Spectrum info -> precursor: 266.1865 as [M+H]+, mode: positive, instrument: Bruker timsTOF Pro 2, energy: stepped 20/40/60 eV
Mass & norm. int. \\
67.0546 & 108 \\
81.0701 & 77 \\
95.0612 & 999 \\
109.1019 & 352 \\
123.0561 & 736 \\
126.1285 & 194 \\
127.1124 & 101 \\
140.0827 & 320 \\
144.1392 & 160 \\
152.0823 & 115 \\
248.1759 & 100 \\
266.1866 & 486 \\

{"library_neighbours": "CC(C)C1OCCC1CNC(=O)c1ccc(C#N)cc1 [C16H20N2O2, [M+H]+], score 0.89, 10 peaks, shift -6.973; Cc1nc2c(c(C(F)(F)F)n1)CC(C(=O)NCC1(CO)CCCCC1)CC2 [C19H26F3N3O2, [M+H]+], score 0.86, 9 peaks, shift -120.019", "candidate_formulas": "C14H23N3O2 (+0.7 ppm), C11H24FN3O3 (-3.6 ppm), C9H24ClN7 (+4.0 ppm), C12H22F3N3 (+10.0 ppm); 8 CHNOPSFCl formulas within 10 ppm", "formula": "C14H23N3O2", "fragments": "152.0823 C7H10N3O+, 144.1392 C8H18NO+, 140.0827 C6H10N3O+, 126.1285 C8H16N+, 123.0561 C6H7N2O+, 109.1019 C8H13+, 95.0612 C5H7N2+, 67.0546 C5H7+", "smiles": "CC(C)C1OCCC1CNC(=O)Cc1cnn(C)c1", "name": "2-(1-methyl-1H-pyrazol-4-yl)-N-{[(2R,3R)-2-(propan-2-yl)oxolan-3-yl]methyl}acetamide"}
